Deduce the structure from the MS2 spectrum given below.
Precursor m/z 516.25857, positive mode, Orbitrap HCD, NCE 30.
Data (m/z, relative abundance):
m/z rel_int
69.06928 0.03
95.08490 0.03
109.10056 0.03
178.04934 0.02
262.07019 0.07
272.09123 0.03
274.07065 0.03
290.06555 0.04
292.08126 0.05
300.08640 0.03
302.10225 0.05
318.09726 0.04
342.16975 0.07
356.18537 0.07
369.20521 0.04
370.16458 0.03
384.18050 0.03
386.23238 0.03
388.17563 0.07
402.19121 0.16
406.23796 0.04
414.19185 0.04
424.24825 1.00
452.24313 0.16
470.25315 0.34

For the [M+H]+ case the neutral comes to 516.25857 - 1.0073 = 515.2513 Da.
5 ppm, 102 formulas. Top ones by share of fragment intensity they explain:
C22H44ClFN3O3PS -0.1 ppm, 99%
C28H37NO8 -1.2 ppm, 100%
C20H40F2N5O4PS +1.2 ppm, 95%
C29H38FNO4S +1.4 ppm, 95%
C23H34N9O3P -1.8 ppm, 100%
Tied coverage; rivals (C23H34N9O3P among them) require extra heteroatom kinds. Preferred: C28H37NO8, -1.2 ppm, RDBE 11.
Fragment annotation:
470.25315 C27H36NO6+, loss of formic acid (or H2O + CO) (CH2O2)
452.24313 C27H34NO5+, loss of CH4O3
424.24825 C26H34NO4+, loss of C2H4O4
402.19121 C22H28NO6+, loss of C6H10O2
388.17563 C21H26NO6+, loss of C7H12O2
342.16975 C20H24NO4+, loss of C8H14O4
262.07019 C13H12NO5+, loss of C15H26O3
Best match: CC(C)=CCCC(C)=CCCC1(C)Oc2c(c(O)cc3c2CN(C(CCC(=O)O)C(=O)O)C3=O)CC1O [C28H37NO8]
